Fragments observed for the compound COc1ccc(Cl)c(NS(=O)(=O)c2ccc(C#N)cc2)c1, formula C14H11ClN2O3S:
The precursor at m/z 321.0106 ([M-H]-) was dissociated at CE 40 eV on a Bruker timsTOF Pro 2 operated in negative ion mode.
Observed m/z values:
206.0490|999 205.0410|717 178.0542|347 177.0461|113 156.0220|110 118.0302|101 241.0175|79
Ion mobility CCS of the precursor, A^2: 168.2
